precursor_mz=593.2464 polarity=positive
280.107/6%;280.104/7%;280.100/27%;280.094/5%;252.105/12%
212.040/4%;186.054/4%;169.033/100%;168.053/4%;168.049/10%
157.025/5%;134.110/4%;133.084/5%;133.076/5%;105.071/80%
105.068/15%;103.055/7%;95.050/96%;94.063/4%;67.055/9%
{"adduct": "[2M+H]+", "neutral_mass": "296.1195", "formula": "C14H20N2O3S", "fragments": "280.100 C14H18NO3S+, 252.105 C13H18NO2S+, 169.033 C8H9O2S+, 105.071 C8H9+, 95.050 C6H7O+", "name": "2-(4-ethylbenzenesulfonamido)cyclopentane-1-carboxamide", "smiles": "CCc1ccc(S(=O)(=O)NC2CCCC2C(N)=O)cc1", "instrument": "Bruker timsTOF Pro 2", "collision_energy": "60 eV", "ccs": "235.9"}
